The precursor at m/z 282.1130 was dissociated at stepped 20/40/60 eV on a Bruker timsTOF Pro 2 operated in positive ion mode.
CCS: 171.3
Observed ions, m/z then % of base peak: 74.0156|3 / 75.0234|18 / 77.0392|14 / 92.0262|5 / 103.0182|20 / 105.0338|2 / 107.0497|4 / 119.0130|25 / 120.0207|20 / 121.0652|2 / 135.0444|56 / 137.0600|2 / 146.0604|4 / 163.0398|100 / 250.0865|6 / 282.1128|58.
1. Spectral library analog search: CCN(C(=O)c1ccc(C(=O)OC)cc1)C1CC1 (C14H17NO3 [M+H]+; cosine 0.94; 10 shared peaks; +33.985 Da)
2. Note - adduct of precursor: [M+H-CH3OH]+
3. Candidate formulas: C12H25Cl2N3O2 (-1.4 ppm), C18H19NO4 (+1.7 ppm), C8H20FN7O3S (-4.1 ppm), C16H16FN5O (-6.2 ppm), C12H24ClNO6 (+8.7 ppm); 37 CHNOPSFCl formulas within 10 ppm
4. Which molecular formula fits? C18H19NO4
5. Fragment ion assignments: 163.0398 C9H7O3+, 135.0444 C8H7O2+, 120.0207 C7H4O2+, 119.0130 C7H3O2+, 103.0182 C7H3O+
6. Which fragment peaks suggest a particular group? 77.0392 = phenyl
7. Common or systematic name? methyl 3-{[3-(1-methoxyethyl)phenyl]carbamoyl}benzoate
8. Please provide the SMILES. COC(=O)c1cccc(C(=O)Nc2cccc(C(C)OC)c2)c1
